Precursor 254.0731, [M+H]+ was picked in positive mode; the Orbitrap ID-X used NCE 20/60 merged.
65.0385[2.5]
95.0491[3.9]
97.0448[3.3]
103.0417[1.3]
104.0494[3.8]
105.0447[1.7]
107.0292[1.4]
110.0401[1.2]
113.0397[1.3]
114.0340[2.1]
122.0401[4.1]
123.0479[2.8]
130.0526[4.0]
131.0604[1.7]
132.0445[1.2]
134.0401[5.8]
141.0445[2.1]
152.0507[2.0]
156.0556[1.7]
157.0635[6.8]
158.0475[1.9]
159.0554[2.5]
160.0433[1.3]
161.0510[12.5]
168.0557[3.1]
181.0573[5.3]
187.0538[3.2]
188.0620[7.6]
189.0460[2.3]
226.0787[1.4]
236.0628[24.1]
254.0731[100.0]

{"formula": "C11H9F2N3O2", "rdbe": "8", "smiles": "O=C(O)c1cnn2c(C(F)F)cc(C3CC3)nc12", "name": "5-cyclopropyl-7-(difluoromethyl)pyrazolo[1,5-a]pyrimidine-3-carboxylic acid"}
